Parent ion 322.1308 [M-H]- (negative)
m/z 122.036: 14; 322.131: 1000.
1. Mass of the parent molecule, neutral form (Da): 323.1382
2. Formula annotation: C17H17N5O2
3. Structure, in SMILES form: O=C(c1cc(=O)n2[nH]cnc2n1)N1CCC(Cc2ccccc2)C1
4. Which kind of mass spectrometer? Orbitrap ID-X
5. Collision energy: 20% (normalized)
